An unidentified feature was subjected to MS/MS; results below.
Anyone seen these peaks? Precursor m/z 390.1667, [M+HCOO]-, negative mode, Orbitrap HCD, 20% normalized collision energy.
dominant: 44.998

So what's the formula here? C18H23N3O4. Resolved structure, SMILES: CC(=O)NCC1CN(C(=O)c2ccc3c(c2)CCC(=O)N3C)CCO1.
